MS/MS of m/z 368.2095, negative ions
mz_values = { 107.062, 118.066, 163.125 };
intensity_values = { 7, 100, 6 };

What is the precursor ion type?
[M-H]-
Neutral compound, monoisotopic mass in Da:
369.2165
Formula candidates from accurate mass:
C11H29FN9O2P (+0.5 ppm), C20H27N5O2 (+0.8 ppm), C19H31NO6 (+4.4 ppm), C16H35NO6S (-4.7 ppm), C17H33F2NO3S (+5.0 ppm); 33 CHNOPSFCl formulas within 10 ppm
Provide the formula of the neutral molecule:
C20H27N5O2
Count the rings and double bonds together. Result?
10
Write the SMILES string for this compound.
CC(NC(=O)c1cc(C2CC2)nn1C(C)(C)C)c1ccc(NC(N)=O)cc1
MS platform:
Bruker timsTOF Pro 2
Collision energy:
60 eV
Collision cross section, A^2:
210.3
